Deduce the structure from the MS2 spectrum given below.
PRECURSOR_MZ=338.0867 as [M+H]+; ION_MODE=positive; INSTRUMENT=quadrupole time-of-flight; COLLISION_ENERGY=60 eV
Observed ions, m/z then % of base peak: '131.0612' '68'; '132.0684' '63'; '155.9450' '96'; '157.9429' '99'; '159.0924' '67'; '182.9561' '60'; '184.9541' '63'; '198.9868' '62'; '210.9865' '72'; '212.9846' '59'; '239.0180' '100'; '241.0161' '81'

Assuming [M+H]+, subtracting the adduct gives 338.0867 - 1.0073 = 337.0794 Da for the neutral.
The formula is C15H20BrN3O (+1.3 ppm, RDBE 7).
Main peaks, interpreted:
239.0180 C10H12BrN2+, loss of C5H9NO
210.9865 C8H8BrN2+, loss of C7H13NO
198.9868 C7H8BrN2+, loss of C8H13NO
182.9561 C6H4BrN2+, loss of C9H17NO
159.0924 C10H11N2+, loss of C5H10BrNO
155.9450 C5H3BrN+, loss of C10H18N2O
132.0684 C8H8N2+, loss of C7H13BrNO
131.0612 C8H7N2+, loss of C7H14BrNO
Substructure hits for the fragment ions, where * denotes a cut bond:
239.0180 *C1CCCN(c2cncc(Br)c2)C1
159.0924 *c1cncc(N2CCCC(*)C2)c1
155.9450 *c1cncc(Br)c1
Structure: O=C(C1CCCN(c2cncc(Br)c2)C1)N1CCCC1 (C15H20BrN3O).
Remember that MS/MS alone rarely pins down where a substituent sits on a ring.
